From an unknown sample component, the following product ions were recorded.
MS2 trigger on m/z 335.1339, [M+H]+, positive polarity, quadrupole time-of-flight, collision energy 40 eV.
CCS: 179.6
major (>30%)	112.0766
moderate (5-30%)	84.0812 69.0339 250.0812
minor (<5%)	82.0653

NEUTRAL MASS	334.1264
PRECURSOR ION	C16H20FN4OS+
FORMULA	C16H19FN4OS
RDBE	9
GROUPS	lactam, aniline nitrogen, benzene ring, aryl fluoride
SMILES	CN(CCN1CCCC1=O)c1nnc(Cc2ccc(F)cc2)s1
NAME	1-[2-({5-[(4-fluorophenyl)methyl]-1,3,4-thiadiazol-2-yl}(methyl)amino)ethyl]pyrrolidin-2-one
